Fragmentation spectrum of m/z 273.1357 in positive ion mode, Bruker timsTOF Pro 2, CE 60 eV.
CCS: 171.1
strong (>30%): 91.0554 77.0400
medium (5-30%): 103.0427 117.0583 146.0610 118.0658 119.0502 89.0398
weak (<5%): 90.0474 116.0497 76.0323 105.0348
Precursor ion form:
[M+H]+
Q: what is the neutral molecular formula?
C14H16N4O2
Report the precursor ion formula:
C14H17N4O2+
Any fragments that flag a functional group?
91.0554 = benzyl/tropylium, 77.0400 = phenyl
Enter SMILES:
CCCc1nnc(NCc2ccc(OC)c(C#N)c2)o1
